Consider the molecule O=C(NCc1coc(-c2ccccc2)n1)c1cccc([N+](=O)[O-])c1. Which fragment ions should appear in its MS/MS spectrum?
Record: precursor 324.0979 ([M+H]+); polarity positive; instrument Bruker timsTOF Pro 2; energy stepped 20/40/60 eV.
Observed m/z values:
77.0389 [18] (C6H5+)
103.0546 [100]
104.0259 [9]
105.0337 [20] (C7H5O+)
130.0657 [20] (C9H8N+)
150.0192 [10] (C7H4NO3+)
158.0607 [46] (C10H8NO+)
324.0985 [23] (C17H14N3O4+)
Ion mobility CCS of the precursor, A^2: 178.6
